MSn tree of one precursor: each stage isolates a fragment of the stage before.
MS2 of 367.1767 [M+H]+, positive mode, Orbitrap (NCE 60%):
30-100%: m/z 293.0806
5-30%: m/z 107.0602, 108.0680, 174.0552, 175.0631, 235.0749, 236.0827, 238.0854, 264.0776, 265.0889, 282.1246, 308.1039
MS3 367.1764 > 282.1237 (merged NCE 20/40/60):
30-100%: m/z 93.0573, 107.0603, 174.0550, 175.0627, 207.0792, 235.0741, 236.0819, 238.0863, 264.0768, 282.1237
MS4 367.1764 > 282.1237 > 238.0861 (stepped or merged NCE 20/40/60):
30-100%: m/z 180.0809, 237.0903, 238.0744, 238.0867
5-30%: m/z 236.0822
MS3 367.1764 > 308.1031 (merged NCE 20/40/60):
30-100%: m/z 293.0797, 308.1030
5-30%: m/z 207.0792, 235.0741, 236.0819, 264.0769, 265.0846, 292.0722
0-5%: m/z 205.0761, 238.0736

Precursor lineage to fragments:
C20H23N4O3+ -(C4H7NO)-> C16H16N3O2+ -(CH4N2)-> C15H12NO2+
C20H23N4O3+ -(C3H9N)-> C17H14N3O3+
Composition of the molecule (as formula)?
C20H22N4O3
Which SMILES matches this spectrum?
CCCNC(=O)N1N=C(c2ccc(N)cc2)c2cc3c(cc2C1C)OCO3
